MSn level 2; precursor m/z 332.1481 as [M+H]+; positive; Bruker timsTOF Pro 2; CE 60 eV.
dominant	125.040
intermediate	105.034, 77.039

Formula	C16H20F3NO3
Smiles	Fc1cc(CN2CCOC3(CCOCC3)C2)ccc1OC(F)F
